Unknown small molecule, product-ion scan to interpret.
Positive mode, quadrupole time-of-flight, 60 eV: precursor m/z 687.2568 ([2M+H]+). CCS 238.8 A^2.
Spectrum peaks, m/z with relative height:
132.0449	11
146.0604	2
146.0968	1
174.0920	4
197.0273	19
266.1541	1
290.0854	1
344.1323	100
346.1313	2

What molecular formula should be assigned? C19H21NO3S
Candidate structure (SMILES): Cc1ccc(S(C)(=O)=O)cc1C(=O)N1CCCCc2ccccc21
